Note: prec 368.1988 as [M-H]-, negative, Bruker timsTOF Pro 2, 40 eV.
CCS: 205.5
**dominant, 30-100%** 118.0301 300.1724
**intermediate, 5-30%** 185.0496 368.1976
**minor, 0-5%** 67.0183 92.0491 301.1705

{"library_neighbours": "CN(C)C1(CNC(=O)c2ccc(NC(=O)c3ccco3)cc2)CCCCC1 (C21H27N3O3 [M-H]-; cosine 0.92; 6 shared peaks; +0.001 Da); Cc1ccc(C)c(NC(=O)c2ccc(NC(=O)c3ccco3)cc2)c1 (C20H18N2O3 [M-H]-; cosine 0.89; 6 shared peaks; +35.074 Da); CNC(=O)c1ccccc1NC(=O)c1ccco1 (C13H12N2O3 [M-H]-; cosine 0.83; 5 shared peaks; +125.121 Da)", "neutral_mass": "369.2052", "formula": "C21H27N3O3", "smiles": "CN(C)CC1(CNC(=O)c2ccc(NC(=O)c3ccco3)cc2)CCCC1"}
